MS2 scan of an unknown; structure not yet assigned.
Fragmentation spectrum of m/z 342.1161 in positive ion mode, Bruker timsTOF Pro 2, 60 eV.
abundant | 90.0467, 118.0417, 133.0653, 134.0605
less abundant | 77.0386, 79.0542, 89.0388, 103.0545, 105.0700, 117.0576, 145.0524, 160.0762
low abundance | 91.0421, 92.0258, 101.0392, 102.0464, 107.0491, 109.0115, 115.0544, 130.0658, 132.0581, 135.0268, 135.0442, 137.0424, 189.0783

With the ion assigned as [M+H]+, the free molecule has mass 342.1161 - 1.0073 = 341.1088.
Elemental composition C19H19NO3S (+0.8 ppm, RDBE 11), picked from 68 formulas within 10 ppm.
Sub-formulas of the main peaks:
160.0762 C10H10NO+, loss of C9H10O2S
145.0524 C9H7NO+, loss of C10H13O2S
134.0605 C8H8NO+, loss of C11H12O2S
117.0576 C8H7N+, loss of C11H13O3S
105.0700 C8H9+, loss of C11H11NO3S
103.0545 C8H7+, loss of C11H13NO3S
90.0467 C7H6+, loss of C12H14NO3S
79.0542 C6H7+, loss of C13H13NO3S
77.0386 C6H5+, loss of C13H15NO3S; phenyl
Portions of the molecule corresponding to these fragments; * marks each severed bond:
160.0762 *Cc1coc(-c2ccc(*)cc2)n1
145.0524 *c1ccc(-c2nc(*)co2)cc1
105.0700 *CCc1ccccc1
103.0545 *CCc1ccccc1
Output: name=2-(4-methoxyphenyl)-4-[(2-phenylethanesulfinyl)methyl]-1,3-oxazole; formula=C19H19NO3S; smiles=COc1ccc(-c2nc(CS(=O)CCc3ccccc3)co2)cc1
